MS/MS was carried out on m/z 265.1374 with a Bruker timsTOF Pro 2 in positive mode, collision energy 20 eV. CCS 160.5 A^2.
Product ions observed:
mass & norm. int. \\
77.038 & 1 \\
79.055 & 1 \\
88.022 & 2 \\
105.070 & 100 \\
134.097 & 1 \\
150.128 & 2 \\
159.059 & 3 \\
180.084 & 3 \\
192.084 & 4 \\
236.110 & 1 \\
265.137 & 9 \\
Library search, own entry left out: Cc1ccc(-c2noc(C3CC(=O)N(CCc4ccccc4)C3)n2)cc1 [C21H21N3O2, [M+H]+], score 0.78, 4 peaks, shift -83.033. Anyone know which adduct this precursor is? [M+H]+. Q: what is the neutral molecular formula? C14H20N2OS. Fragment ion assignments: 192.084 C11H14NS+; 180.084 C10H14NS+; 159.059 C6H11N2OS+; 105.070 C8H9+. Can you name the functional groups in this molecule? amide; secondary amine; thioether; benzene ring. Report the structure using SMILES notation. CCN(Cc1ccccc1C)C(=O)C1CSCN1.
